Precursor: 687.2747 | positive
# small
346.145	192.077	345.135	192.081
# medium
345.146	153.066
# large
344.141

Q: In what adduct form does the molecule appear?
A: [2M+H]+
Q: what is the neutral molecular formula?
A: C18H18FN3O3
Q: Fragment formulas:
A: 344.141 C18H19FN3O3+, 153.066 C7H9N2O2+
Q: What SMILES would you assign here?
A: Cc1ccc(C(=O)NC2CC(=O)N(C)C2c2ccc(F)cc2)c(=O)[nH]1
Q: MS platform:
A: Bruker timsTOF Pro 2
Q: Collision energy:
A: 20 eV
Q: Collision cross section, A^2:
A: 263.5
